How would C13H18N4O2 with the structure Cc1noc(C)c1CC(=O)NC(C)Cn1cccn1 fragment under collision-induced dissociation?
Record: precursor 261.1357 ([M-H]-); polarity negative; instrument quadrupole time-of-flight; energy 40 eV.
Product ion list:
abundant (over 30%): 67.031
less abundant (5 to 30%): 69.035	110.060
low abundance (up to 5%): 83.053
